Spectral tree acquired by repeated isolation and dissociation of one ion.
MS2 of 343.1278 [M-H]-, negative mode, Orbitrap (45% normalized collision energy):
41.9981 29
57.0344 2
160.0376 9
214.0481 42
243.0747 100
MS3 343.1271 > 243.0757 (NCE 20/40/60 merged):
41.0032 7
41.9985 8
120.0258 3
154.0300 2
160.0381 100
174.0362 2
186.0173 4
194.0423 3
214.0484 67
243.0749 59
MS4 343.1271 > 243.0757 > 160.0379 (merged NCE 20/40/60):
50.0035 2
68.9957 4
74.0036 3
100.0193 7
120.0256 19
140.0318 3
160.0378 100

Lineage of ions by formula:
C16H18F3N2O3- -(C5H8O2)-> C11H10F3N2O- -(C4H5NO)-> C7H5F3N-
Q: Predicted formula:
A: C16H19F3N2O3
Q: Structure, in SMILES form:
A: CC(C)(C)OC(=O)N1CC(C(=O)Nc2cccc(C(F)(F)F)c2)C1
